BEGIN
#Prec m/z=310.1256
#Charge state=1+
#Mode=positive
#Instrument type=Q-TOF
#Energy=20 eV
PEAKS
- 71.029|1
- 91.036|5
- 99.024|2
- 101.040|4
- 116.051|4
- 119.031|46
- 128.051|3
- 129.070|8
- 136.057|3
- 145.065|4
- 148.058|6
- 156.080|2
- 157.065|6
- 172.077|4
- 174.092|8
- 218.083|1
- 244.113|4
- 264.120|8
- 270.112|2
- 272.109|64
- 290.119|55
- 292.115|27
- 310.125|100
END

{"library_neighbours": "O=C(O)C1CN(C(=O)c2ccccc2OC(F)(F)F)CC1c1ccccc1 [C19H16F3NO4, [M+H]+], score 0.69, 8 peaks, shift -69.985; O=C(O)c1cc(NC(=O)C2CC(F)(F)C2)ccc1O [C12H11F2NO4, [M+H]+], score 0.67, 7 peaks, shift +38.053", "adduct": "[M+H]+", "neutral_mass": "309.1176", "candidate_formulas": "C8H19ClF3N5O2 (+1.2 ppm), C16H17F2NO3 (+2.2 ppm), C12H16FN7S (+3.7 ppm), C10H20ClN5O4 (-6.7 ppm); 33 CHNOPSFCl formulas within 10 ppm", "formula": "C16H17F2NO3", "precursor_ion": "C16H18F2NO3+", "fragments": "292.115 C16H16F2NO2+, 290.119 C16H17FNO3+, 272.109 C16H15FNO2+, 174.092 C8H13FNO2+, 119.031 C5H5F2O+", "smiles": "O=C(O)C1CN(C(=O)C2(C(F)F)CC2)CC1c1ccccc1"}
